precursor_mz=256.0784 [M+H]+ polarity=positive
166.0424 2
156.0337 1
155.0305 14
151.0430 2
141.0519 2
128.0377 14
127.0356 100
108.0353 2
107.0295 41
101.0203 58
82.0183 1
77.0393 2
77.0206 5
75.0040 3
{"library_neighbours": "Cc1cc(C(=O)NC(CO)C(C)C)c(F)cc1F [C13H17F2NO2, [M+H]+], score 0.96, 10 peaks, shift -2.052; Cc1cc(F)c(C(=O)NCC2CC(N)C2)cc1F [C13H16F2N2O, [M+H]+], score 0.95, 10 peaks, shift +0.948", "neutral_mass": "255.0707", "candidate_formulas": "C12H11F2NO3 (+1.7 ppm), C15H13NOS (-2.6 ppm), C15H10FNO2 (+6.1 ppm), C10H8F3N5 (-8.1 ppm), C6H14ClN5O4 (-9.0 ppm); 18 CHNOPSFCl formulas within 10 ppm", "formula": "C12H11F2NO3", "fragments": "155.0305 C8H5F2O+, 127.0356 C7H5F2+, 107.0295 C7H4F+", "smiles": "Cc1cc(F)c(C(=O)NC2(C(=O)O)CC2)cc1F", "instrument": "Bruker timsTOF Pro 2", "collision_energy": "60 eV", "ccs": "149.8"}
